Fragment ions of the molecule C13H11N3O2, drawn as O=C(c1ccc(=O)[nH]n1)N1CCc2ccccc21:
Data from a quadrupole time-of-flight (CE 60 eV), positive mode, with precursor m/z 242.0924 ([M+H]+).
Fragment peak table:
{"MZ": [67.029, 91.055, 93.056, 95.024, 101.038, 117.058, 118.065, 119.075, 120.078, 120.082, 128.052],
 "relInt": [9, 43, 5, 6, 4, 9, 100, 5, 6, 7, 8],
 "label": ["C3H3N2+", "C7H7+", "", "C4H3N2O+", "C8H5+", "C8H7N+", "C8H8N+", "C8H9N+", "", "C8H10N+", "C9H6N+"]}
